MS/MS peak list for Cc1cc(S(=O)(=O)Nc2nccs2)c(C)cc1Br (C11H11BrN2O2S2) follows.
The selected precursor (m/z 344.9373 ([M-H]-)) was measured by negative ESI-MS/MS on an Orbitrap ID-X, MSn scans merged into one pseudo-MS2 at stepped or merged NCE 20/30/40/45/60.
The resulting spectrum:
344.936 35
246.943 41
198.976 3
182.981 29
97.994 8
78.919 100
65.014 4
